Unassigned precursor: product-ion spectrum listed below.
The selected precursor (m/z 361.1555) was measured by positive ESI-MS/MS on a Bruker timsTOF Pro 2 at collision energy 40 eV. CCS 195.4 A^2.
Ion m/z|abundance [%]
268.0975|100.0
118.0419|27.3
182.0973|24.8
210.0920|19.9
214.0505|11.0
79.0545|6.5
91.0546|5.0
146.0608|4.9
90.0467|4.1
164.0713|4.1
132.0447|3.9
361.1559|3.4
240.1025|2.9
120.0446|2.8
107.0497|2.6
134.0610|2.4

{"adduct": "[M+H]+", "formula": "C22H20N2O3", "smiles": "O=C(Nc1ccccc1)c1ccc(CN2C(=O)C3CC=CCC3C2=O)cc1"}
